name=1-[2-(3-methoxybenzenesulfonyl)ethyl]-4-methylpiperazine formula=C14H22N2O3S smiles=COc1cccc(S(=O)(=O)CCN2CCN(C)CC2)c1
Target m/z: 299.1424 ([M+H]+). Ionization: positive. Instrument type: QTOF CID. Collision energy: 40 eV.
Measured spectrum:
70.066 32% C4H8N+ | 84.081 22% C5H10N+ | 98.084 33% C5H10N2+
101.108 22% C5H13N2+ | 113.108 100% C6H13N2+ | 127.124 28% C7H15N2+
242.085 12% C11H16NO3S+ | 299.143 15% C14H23N2O3S+
